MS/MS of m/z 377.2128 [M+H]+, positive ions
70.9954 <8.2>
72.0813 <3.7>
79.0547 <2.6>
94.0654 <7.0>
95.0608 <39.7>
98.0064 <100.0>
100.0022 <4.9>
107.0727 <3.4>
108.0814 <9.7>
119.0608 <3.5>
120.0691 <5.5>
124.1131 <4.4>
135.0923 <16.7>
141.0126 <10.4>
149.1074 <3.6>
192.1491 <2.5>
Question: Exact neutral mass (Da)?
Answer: 376.2045
Question: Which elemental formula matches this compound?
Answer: C18H28N6OS
Question: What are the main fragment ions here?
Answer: 135.0923 C8H11N2+; 98.0064 C4H4NS+; 95.0608 C5H7N2+
Question: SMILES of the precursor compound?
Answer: CCN1CCCC(CN(C)C(=O)NCc2cscn2)C1c1cnn(C)c1
Question: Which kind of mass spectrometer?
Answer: Bruker timsTOF Pro 2
Question: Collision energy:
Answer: 60 eV
Question: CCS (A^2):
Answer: 187.1
